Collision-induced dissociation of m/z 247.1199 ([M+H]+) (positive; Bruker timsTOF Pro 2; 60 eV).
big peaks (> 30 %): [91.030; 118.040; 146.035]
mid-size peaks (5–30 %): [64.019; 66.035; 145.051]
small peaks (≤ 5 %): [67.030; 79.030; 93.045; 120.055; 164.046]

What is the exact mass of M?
246.1117
Empirical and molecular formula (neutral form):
C12H14N4O2
Molecular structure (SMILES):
CC1COCCN1C(=O)c1cn2cccnc2n1
